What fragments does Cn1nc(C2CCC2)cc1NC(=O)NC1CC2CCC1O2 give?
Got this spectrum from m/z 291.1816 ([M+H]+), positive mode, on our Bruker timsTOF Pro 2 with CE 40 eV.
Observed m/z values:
strong (>30%): 124.0875 [C6H10N3+] 150.0669 [C7H8N3O+] 152.1189 [C8H14N3+] 178.0980 [C9H12N3O+]
